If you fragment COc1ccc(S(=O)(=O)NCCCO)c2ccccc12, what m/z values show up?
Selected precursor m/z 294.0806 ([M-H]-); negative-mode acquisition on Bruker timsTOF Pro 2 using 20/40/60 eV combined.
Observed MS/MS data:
294.080 100 C14H16NO4S-
142.042 28 C10H6O-
158.037 12
170.061 11
279.056 9 C13H13NO4S-
234.023 7 C11H8NO3S-
206.004 7 C10H6O3S-
221.015 6 C10H7NO3S-
215.096 5
236.039 5 C11H10NO3S-
157.054 5
105.997 5 C2H4NO2S-
156.058 4 C11H8O-
157.066 3 C11H9O-
221.029 2 C11H9O3S-
136.008 2 C3H6NO3S-
77.965 2 NO2S-
CCS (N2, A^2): 177.7
